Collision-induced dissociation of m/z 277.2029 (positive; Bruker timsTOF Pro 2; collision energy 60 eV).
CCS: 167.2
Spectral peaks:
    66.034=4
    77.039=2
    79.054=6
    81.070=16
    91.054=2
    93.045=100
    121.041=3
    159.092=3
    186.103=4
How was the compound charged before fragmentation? [M+H]+. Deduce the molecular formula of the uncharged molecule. C15H24N4O. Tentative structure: Cc1cnc(C(=O)NC2CC(C)(C)NC(C)(C)C2)cn1.
